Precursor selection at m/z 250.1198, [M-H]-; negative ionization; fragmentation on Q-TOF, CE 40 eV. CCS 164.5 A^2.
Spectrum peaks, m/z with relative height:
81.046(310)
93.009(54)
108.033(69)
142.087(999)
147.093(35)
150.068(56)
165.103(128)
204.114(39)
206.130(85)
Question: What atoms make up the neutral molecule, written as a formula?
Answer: C12H17N3O3
Question: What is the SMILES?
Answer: Cc1[nH]ncc1C(=O)N1CCC(C(=O)O)CC1C
